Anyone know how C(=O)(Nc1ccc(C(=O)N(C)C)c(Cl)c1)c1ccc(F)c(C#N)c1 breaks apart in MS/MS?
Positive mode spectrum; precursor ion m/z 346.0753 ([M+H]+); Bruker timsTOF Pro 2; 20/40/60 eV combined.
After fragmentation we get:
72.045, 10 <C3H6NO+>; 100.019, 4; 120.025, 14 <C7H3FN+>; 148.020, 50 <C8H3FNO+>; 148.032, 9; 154.990, 22; 301.018, 17 <C15H7ClFN2O2+>; 346.077, 100 <C17H14ClFN3O2+>
Ion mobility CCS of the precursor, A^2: 185.6
